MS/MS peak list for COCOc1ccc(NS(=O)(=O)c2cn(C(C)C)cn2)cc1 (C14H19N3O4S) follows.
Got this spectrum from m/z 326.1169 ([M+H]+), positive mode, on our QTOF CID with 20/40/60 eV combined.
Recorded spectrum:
           Ion m/z Relative intensity                ion
--------------------------------------------------------
           80.0496                  9             C5H6N+
          108.0447                 82            C6H6NO+
          111.0919                  3           C6H11N2+
          114.9963                  2          C3H3N2OS+
          123.0681                 52            C7H9NO+
          153.0785                100          C8H11NO2+
          157.0433                  7          C6H9N2OS+
          294.0908                 15       C13H16N3O3S+
          326.1175                 11       C14H20N3O4S+
Ion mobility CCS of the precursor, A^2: 246.5
